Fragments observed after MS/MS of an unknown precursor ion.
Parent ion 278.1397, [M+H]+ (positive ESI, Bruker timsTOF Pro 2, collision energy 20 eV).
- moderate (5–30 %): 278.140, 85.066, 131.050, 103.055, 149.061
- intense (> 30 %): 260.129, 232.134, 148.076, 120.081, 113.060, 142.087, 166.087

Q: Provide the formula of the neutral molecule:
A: C15H19NO4
Q: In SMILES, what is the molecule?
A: O=C(NCC(C(=O)O)c1ccccc1)C1CCCOC1
